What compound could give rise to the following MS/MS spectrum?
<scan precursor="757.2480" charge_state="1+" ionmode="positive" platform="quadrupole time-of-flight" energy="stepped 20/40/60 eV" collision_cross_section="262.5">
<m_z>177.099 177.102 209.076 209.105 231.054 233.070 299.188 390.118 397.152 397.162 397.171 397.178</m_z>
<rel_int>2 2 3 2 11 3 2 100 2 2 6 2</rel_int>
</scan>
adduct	[2M+Na]+
formula	C18H17N5O4
name	4-[5-methyl-1-(quinolin-8-yl)-1H-1,2,3-triazole-4-carbonyl]morpholine-2-carboxylic acid
smiles	Cc1c(C(=O)N2CCOC(C(=O)O)C2)nnn1-c1cccc2cccnc12
